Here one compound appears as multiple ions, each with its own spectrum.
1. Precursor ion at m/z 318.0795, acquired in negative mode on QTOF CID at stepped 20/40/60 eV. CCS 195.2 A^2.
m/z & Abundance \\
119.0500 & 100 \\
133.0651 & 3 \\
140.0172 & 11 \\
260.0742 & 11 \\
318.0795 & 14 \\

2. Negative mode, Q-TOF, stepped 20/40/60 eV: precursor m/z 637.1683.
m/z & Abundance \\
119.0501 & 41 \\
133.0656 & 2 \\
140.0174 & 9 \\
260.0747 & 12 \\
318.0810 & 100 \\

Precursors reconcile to 319.0868 from 318.0795 as [M-H]-; 319.0878 from 637.1683 as [2M-H]-.
What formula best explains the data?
C16H17NO4S
Peak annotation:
from the [2M-H]- precursor, 318.0810 C16H16NO4S-; 260.0747 C14H14NO2S-; 140.0174 C6H6NOS-; 119.0501 C8H7O-
Output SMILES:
c1(CC(=O)NC(C)c2ccc(OCC(=O)O)cc2)ccsc1
